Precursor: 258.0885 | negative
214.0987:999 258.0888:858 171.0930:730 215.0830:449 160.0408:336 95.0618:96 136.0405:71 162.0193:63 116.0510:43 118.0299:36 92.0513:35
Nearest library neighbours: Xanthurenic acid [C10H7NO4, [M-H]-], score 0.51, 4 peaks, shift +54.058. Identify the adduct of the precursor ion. [M-H]-. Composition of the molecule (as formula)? C13H13N3O3. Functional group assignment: carboxylic acid; amide; benzene ring; pyrazole. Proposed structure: CCc1cc(C(=O)Nc2ccc(C(=O)O)cc2)n[nH]1. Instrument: Bruker timsTOF Pro 2. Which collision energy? 20 eV. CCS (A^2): 160.6.
